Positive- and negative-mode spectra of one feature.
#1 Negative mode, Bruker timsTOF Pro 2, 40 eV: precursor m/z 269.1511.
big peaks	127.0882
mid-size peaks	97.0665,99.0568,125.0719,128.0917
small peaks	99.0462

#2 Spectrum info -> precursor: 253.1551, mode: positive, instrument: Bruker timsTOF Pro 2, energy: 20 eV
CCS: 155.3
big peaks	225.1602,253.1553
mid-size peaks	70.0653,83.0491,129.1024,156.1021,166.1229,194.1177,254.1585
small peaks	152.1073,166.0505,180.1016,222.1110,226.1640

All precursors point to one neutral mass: 270.1584 from 269.1511 as [M-H]-; 270.1584 from 253.1551 as [M+H-H2O]+.
Molecular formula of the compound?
C13H22N2O4
Fragment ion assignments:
from the [M+H-H2O]+ precursor, 225.1602 C12H21N2O2+, 194.1177 C11H16NO2+, 129.1024 C6H13N2O+, 83.0491 C5H7O+, 70.0653 C4H8N+
In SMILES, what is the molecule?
CNC(=O)C1CCCN1C(=O)CC(C)(C)CC(=O)O
What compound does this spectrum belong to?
3,3-dimethyl-5-[2-(methylcarbamoyl)pyrrolidin-1-yl]-5-oxopentanoic acid
